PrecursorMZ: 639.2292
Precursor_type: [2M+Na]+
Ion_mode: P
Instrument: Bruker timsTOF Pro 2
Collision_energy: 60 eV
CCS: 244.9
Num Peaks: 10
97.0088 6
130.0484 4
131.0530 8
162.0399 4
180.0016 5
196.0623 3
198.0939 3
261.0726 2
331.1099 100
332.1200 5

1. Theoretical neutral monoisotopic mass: 308.1195
2. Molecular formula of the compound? C15H20N2O3S
3. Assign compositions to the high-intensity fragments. 97.0088 C3H6NaS+
4. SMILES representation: COC(=O)NCCC(=O)N1CCC(C)Sc2ccccc21
